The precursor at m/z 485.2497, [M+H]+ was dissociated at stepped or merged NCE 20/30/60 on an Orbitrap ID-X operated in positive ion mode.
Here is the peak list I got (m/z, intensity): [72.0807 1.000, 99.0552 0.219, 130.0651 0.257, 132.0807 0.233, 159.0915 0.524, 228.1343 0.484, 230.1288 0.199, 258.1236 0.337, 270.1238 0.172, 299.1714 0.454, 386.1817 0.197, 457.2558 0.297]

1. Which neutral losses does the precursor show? CO (carbon monoxide) to 457.2558
2. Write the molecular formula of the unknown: C24H32N6O5
3. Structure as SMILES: CC1NC(=O)C(Cc2c[nH]c3ccccc23)NC(=O)C(C)NC(=O)C(C(C)C)NC(=O)CNC1=O
4. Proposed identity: Segetalin b
5. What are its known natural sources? Gypsophila vaccaria
